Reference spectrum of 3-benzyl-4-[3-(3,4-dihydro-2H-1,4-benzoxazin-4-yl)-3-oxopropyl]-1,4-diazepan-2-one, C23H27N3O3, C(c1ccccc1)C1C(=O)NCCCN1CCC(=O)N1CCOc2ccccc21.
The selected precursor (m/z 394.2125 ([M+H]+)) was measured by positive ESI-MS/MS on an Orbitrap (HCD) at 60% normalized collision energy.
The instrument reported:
strong (>30%): 44.0493 [C2H6N+] 105.0696 [C8H9+] 134.0962 [C9H12N+] 146.0962 [C10H12N+]
medium (5-30%): 56.0492 [C3H6N+] 70.0648 [C4H8N+] 129.0696 [C10H9+] 132.0805 [C9H10N+] 134.0598 [C8H8NO+] 148.0755 [C9H10NO+] 189.1386 [C12H17N2+] 190.0862 [C11H12NO2+]
